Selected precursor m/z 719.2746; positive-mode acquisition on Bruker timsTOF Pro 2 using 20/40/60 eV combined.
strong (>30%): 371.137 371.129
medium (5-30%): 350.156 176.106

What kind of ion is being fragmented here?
[2M+Na]+
So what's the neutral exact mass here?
348.1434
Which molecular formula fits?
C16H20N4O5
Write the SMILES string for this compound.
COC(=O)Cn1ccc(NC(=O)NCc2cccc(OC)c2OC)n1
